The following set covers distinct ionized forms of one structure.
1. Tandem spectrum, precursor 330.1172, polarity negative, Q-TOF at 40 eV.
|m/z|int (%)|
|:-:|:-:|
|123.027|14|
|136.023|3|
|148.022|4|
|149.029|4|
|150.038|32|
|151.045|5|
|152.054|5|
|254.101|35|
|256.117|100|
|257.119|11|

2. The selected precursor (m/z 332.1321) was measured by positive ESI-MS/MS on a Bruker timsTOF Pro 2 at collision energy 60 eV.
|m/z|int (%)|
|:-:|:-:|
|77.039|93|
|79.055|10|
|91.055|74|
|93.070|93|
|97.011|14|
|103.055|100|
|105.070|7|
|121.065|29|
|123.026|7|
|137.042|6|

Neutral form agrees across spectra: 331.1245 from 330.1172 as [M-H]-, 331.1248 from 332.1321 as [M+H]+.
1. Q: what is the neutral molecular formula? C18H21NO3S
2. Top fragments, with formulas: from the [M+H]+ precursor, 121.065 C8H9O+, 103.055 C8H7+, 93.070 C7H9+, 91.055 C7H7+, 77.039 C6H5+
3. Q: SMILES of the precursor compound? Cc1ccccc1C(C(=O)O)N1CC(CO)C(c2ccsc2)C1
